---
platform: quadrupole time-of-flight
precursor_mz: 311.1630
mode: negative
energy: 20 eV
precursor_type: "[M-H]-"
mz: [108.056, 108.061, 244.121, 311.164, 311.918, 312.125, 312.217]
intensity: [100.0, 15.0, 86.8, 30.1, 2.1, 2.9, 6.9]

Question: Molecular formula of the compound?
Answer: C16H20N6O
Question: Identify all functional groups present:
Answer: amide; nitrile; benzene ring
Question: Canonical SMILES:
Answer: CC(C)C(NC(=O)c1ccccc1)c1nnn(CCCC#N)n1
Question: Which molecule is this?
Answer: N-{1-[2-(3-cyanopropyl)-2H-1,2,3,4-tetrazol-5-yl]-2-methylpropyl}benzamide
